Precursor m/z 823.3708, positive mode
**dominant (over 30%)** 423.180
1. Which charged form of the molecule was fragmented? [2M+Na]+
2. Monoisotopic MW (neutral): 400.1899
3. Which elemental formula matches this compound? C24H24N4O2
4. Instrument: Bruker timsTOF Pro 2
5. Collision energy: stepped 20/40/60 eV
6. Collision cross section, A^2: 282.5
